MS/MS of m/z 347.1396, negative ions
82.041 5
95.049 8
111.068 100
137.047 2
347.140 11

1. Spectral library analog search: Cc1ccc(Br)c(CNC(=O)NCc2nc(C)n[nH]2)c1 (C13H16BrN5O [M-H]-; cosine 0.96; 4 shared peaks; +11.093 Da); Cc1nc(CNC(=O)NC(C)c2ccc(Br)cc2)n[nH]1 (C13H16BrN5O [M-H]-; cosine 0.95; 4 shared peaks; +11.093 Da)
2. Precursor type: [M-H]-
3. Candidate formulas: C8H23Cl2FN10 (+0.1 ppm), C19H22F2N2S (-0.9 ppm), C16H21ClN6O (+1.0 ppm), C12H16F4N8 (+10.0 ppm); 67 CHNOPSFCl formulas within 10 ppm
4. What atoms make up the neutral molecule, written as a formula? C16H21ClN6O
5. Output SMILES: Cc1n[nH]c(CNC(=O)NCC2CCN(c3ccccc3Cl)C2)n1
6. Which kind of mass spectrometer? Bruker timsTOF Pro 2
7. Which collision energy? stepped 20/40/60 eV
8. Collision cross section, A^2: 181.4
